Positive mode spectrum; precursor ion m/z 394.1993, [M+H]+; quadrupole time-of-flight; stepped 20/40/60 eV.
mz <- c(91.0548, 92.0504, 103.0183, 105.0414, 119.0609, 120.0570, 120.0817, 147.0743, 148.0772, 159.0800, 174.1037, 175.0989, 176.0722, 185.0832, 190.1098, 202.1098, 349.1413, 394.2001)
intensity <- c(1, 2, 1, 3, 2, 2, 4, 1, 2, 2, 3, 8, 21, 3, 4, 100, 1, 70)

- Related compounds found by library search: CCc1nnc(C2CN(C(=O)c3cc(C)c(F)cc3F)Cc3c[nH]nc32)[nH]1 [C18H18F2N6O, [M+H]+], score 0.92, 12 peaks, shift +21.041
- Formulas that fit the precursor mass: C20H23N7O2 (+1.8 ppm), C19H28ClN5O2 (-2.9 ppm), C25H25F2NO (+4.1 ppm), C17H29F2N3O3S (+5.7 ppm), C13H28N7O5P (+7.8 ppm); 75 CHNOPSFCl formulas within 10 ppm
- Suggest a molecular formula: C20H23N7O2
- Determine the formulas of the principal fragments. 202.1098 C10H12N5+; 190.1098 C9H12N5+; 176.0722 C10H10NO2+; 175.0989 C9H11N4+; 120.0817 C8H10N+
- Top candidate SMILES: CCc1nnc(C2CN(C(=O)c3ccc(C(=O)N(C)C)cc3)Cc3c[nH]nc32)[nH]1
